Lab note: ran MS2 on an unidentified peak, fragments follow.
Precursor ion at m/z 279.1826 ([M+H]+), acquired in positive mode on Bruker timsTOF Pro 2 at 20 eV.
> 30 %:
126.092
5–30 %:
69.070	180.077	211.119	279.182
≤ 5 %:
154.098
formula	C14H22N4O2
smiles	C(=O)(N1CCC(c2nc(C)no2)C1)N(C)C1CCCC1
name	N-cyclopentyl-N-methyl-3-(3-methyl-1,2,4-oxadiazol-5-yl)pyrrolidine-1-carboxamide
